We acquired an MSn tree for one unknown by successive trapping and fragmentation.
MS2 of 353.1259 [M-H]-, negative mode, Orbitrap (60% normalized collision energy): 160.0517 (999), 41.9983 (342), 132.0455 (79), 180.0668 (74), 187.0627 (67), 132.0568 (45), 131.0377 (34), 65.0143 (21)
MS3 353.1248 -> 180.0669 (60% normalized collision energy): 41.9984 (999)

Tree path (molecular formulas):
C18H17N4O4- -(C9H7N3O)-> C9H10NO3-
Formula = C18H18N4O4
Name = 7-(3,5-dimethoxybenzoyl)-5,6,7,8-tetrahydropyrazolo[1,5-a]pyrido[4,3-d]pyrimidin-9(1H)-one
Smiles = COc1cc(OC)cc(C(=O)N2CCc3nc4cc[nH]n4c(=O)c3C2)c1
